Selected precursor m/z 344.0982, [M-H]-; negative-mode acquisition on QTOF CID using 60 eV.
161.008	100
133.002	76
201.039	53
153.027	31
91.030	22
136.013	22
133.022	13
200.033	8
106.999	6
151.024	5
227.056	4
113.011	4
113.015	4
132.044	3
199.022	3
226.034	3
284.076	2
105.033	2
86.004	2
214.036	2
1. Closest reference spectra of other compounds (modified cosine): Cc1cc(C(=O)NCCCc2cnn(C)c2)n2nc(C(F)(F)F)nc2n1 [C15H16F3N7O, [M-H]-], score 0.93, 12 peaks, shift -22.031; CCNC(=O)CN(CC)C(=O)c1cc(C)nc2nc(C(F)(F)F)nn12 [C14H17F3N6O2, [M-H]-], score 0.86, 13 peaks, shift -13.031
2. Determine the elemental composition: C13H14F3N5O3
3. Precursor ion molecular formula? C13H13F3N5O3-
4. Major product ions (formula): 201.039 C7H4F3N4-
5. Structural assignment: COC(=O)C(C)(C)NC(=O)c1cc(C)nc2nc(C(F)(F)F)nn12
